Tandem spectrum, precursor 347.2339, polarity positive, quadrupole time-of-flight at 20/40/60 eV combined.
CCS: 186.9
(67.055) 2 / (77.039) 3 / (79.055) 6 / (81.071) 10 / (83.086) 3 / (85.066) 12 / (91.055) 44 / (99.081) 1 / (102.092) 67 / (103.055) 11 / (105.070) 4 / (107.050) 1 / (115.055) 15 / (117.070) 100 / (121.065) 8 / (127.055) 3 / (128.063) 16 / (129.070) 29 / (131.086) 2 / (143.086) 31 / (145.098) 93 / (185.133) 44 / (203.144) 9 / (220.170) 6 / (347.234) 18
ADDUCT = [M+H]+
FORMULA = C20H30N2O3
FRAGMENTS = 145.098 C6H13N2O2+; 117.070 C9H9+; 102.092 C5H12NO+
SMILES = O=C(NC1CCOCC1)NC(c1ccccc1)C1(CO)CCCCC1
